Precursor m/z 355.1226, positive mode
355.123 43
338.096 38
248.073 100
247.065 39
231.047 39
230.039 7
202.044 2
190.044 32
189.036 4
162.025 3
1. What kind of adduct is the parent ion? [M+H]+
2. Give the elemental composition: C18H18N4O2S
3. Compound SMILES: Cc1ccccc1OCc1nnc(SCC(N)=O)n1-c1ccccc1
4. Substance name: A2ti-2
5. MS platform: Orbitrap ID-X
6. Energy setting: NCE 20
